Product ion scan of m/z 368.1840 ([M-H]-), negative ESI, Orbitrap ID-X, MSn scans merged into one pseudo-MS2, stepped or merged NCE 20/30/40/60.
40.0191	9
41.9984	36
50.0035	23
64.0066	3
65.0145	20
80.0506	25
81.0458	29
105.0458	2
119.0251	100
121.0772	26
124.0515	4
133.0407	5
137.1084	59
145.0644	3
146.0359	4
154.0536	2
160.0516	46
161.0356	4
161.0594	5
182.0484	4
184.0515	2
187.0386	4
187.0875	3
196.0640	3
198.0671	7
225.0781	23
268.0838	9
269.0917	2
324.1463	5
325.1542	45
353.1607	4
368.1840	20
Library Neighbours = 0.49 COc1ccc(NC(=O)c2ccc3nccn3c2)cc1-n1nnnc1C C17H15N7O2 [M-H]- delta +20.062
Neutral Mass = 369.1913
Candidate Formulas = C18H23N7O2 (-0.1 ppm), C15H24FN7O3 (-3.2 ppm), C13H23F4N7O (+3.4 ppm), C23H28FNS (-3.7 ppm); 24 CHNOPSFCl formulas within 5 ppm
Formula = C18H23N7O2
Fragments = 353.1607 C17H19N7O2-, 198.0671 C11H8N3O-, 160.0516 C8H6N3O-, 137.1084 C8H13N2-, 124.0515 C5H6N3O-, 121.0772 C7H9N2-, 81.0458 C4H5N2-, 41.9984 CNO-
Diagnostic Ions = 41.9984 = cyanate
Smiles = c1nn(C(C)(C)C)c(C)c1C(=O)Nc1ccc(OC)c(-n2nnnc2C)c1
